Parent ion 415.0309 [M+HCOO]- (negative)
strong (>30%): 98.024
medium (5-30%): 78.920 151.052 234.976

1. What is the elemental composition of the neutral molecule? C15H16BrFN2O3
2. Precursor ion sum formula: C16H17BrFN2O5-
3. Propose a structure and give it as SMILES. O=C(CCN1C(=O)CCC1=O)NCCc1ccc(F)c(Br)c1
4. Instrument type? Bruker timsTOF Pro 2
5. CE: 40 eV
6. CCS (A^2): 184.4
